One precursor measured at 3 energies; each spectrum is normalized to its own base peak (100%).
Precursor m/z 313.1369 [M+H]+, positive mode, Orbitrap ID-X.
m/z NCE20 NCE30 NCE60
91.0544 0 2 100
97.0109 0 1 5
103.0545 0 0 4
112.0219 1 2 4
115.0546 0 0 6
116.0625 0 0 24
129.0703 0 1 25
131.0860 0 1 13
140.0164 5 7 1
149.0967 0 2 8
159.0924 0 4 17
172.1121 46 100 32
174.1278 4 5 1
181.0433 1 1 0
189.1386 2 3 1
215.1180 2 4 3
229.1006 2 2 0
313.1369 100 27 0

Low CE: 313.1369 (C18H21N2OS+) most intense. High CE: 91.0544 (C7H7+) most intense.
1. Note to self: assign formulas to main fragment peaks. 172.1121 C12H14N+; 159.0924 C10H11N2+; 131.0860 C10H11+; 129.0703 C10H9+; 116.0625 C9H8+; 91.0544 C7H7+
2. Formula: C18H20N2OS
3. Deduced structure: CC(=NNC(=O)Cc1cccs1)c1ccc2c(c1)CCCC2
